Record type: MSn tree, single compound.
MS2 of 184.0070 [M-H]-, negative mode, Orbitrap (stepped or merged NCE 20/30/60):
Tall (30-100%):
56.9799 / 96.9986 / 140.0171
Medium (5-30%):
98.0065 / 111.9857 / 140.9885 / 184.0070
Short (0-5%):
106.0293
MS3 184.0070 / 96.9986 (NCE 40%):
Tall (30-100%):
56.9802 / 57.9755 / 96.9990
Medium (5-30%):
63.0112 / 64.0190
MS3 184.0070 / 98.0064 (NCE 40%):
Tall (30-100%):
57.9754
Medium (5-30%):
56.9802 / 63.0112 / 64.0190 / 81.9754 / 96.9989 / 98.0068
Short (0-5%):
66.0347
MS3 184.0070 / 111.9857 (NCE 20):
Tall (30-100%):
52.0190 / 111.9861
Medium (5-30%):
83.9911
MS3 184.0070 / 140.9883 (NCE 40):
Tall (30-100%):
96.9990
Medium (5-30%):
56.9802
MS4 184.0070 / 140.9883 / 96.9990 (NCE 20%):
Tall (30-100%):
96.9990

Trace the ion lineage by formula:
C7H6NO3S-, minus C3H3O3 gives C4H3NS-
C7H6NO3S-, minus C3H2O3 gives C4H4NS-
C7H6NO3S-, minus C3H4O2 gives C4H2NOS-
C7H6NO3S-, minus C2H3O gives C5H3NO2S-, minus CO2 gives C4H3NS-
Formula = C7H7NO3S
Smiles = CC(=O)Nc1ccc(C(=O)O)s1
